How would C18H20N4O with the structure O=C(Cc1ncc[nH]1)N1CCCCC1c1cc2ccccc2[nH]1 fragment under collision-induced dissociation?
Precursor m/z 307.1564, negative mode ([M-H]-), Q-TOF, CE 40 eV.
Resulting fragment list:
strong (>30%): 199.1237 [C13H15N2-]
medium (5-30%): 79.0296 [C4H3N2-] 107.0250 [C5H3N2O-] 116.0510 [C8H6N-] 197.1078 [C13H13N2-]
Collision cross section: 182.9
